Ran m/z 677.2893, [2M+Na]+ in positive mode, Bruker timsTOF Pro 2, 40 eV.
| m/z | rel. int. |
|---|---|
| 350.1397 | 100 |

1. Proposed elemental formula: C17H18FN5O
